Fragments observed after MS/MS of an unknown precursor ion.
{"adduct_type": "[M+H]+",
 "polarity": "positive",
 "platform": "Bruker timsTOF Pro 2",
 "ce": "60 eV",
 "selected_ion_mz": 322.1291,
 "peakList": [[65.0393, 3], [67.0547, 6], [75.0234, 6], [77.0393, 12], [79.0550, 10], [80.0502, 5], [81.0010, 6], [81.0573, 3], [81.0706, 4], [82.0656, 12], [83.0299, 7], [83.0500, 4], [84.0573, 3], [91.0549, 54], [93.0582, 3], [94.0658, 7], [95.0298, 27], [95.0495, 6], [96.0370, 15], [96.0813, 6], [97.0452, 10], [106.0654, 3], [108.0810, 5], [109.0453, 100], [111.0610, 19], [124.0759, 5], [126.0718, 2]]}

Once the [M+H]+ adduct is accounted for, M = 322.1291 - 1.0073 = 321.1218 Da.
formula_candidates=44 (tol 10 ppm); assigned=C14H21F2NO3S; error=+2.5 ppm; rdbe=4
My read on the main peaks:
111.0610 C7H8F+, loss of C7H14FNO3S
109.0453 C7H6F+, loss of C7H16FNO3S
97.0452 C6H6F+, loss of C8H16FNO3S
96.0370 C6H5F+, loss of C8H17FNO3S
82.0656 C5H8N+, loss of C9H14F2O3S
Structure: S(C)(=O)(=O)CC1(CC(=O)N2CCC3(C)C(C2)C3(F)F)CC1 (C14H21F2NO3S).
